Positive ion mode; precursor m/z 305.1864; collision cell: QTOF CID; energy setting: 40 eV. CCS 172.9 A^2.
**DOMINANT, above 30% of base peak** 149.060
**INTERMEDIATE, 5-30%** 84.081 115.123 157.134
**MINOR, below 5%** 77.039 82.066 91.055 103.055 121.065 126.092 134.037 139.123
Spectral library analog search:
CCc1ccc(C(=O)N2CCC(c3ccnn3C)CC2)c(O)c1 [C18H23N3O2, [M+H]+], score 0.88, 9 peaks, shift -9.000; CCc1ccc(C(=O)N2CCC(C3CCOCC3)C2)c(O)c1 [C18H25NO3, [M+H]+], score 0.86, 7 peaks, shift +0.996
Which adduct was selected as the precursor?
[M+H]+
Which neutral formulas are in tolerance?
C17H24N2O3 (+1.4 ppm), C16H29ClO3 (-4.6 ppm), C11H25N6O2P (+4.8 ppm), C14H28N2O3S (-9.7 ppm); 15 CHNOPSFCl formulas within 10 ppm
Proposed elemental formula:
C17H24N2O3
What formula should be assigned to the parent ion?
C17H25N2O3+
In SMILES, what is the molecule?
C(C)c1ccc(C(=O)N(C)CC2CCN(C(C)=O)C2)c(O)c1
